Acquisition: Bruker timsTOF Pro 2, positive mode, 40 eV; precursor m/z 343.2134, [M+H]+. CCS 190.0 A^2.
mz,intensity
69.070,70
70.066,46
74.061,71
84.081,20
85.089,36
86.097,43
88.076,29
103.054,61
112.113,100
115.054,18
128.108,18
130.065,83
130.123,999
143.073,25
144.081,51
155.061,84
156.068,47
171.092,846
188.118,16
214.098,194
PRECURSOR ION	C19H27N4O2+
FRAGMENTS	214.098 C12H12N3O+, 171.092 C11H11N2+, 156.068 C10H8N2+, 155.061 C10H7N2+, 130.123 C7H16NO+, 112.113 C7H14N+, 74.061 C3H8NO+, 69.070 C5H9+
FORMULA	C19H26N4O2
RDBE	9
SMILES	CCC1(C)CN(C(=O)NCc2cccc(-c3cnn(C)c3)c2)CCO1
